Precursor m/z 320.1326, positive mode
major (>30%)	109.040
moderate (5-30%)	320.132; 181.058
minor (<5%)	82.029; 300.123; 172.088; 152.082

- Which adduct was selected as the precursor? [M+H]+
- Formulas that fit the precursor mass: C15H15F2N5O (+2.7 ppm), C12H22ClN5OS (+6.2 ppm), C10H18FN7O2S (+8.3 ppm); 39 CHNOPSFCl formulas within 10 ppm
- Elemental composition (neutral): C15H15F2N5O
- Major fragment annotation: 181.058 C9H7F2N2+; 109.040 C5H5N2O+
- Structure, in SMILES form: c1nn(C)cc1C(=O)N(C)Cc1nc2ccccc2n1C(F)F
- Instrument: Bruker timsTOF Pro 2
- CE: stepped 20/40/60 eV
- Collision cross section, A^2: 169.5
